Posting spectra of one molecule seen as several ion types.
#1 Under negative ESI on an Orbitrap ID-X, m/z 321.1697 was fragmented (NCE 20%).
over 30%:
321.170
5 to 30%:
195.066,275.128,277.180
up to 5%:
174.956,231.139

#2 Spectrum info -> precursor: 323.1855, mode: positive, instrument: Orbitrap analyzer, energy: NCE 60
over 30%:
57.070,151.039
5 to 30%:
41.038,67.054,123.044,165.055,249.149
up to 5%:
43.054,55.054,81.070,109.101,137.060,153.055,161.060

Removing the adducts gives 322.1770 from 321.1697 as [M-H]-, 322.1782 from 323.1855 as [M+H]+.
Composition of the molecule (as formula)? C18H26O5. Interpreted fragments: from the [M-H]- precursor, 277.180 C17H25O3-; 275.128 C16H19O4-; 195.066 C10H11O4-. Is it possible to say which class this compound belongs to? Organooxygen compounds / Carbonyl compounds. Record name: Cytosporone b. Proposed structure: C(CC)CCCCC(=O)c1c(O)cc(O)cc1CC(=O)OCC. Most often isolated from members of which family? Diaporthaceae.
